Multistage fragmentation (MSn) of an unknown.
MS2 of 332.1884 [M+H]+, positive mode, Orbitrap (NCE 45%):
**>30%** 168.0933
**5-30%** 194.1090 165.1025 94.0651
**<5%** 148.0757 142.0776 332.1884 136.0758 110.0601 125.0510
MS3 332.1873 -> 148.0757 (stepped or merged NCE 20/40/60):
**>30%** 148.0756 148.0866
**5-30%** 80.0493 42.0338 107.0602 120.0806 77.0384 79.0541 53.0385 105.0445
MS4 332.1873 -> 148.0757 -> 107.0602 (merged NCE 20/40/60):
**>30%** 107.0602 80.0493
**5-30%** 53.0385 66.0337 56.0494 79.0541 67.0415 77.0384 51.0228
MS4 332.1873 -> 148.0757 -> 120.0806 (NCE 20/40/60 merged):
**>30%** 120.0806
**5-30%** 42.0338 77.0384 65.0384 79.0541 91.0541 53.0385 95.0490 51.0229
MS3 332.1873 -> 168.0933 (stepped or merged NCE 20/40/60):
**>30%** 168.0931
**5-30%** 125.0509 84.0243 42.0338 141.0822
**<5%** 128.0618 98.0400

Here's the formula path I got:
C17H23FN5O+ -(C8H13FN4)-> C9H10NO+ -(CO)-> C8H10N+
C17H23FN5O+ -(C9H12N2O)-> C8H11FN3+
{"formula": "C17H22FN5O", "smiles": "C1CN(Cc2ccn(C)c(=O)c2)CCN1c1nc(C)nc(C)c1F"}
